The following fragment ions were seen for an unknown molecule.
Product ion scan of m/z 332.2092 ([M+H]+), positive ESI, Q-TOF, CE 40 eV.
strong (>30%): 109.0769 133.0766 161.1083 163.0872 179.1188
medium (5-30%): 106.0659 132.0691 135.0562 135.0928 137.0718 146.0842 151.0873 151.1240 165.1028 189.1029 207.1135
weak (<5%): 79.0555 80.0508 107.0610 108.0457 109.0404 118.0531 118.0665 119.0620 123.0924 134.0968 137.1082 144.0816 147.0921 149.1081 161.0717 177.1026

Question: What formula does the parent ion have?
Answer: C17H26N5O2+
Question: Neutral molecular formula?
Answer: C17H25N5O2
Question: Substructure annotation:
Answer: amide; pyrazole
Question: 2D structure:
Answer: CCn1cc(C(=O)NC(C)c2ccn(C)n2)c(C2CCOCC2)n1
